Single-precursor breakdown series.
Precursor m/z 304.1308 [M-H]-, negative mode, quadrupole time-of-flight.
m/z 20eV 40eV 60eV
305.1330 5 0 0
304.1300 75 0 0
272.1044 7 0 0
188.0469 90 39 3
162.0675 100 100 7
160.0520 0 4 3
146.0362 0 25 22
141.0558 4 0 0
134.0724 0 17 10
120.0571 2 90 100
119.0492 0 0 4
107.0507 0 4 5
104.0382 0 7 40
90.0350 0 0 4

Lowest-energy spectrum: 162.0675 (C8H8N3O-) on top. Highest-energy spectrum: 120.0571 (C6H6N3-) on top.
1. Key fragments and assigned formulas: 188.0469 C9H6N3O2-; 162.0675 C8H8N3O-; 146.0362 C7H4N3O-; 134.0724 C7H8N3-; 120.0571 C6H6N3-; 104.0382 C6H4N2-
2. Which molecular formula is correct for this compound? C15H19N3O4
3. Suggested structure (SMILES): COC(=O)CCCCC(=O)Nc1cc(-c2ccc(C)o2)n[nH]1
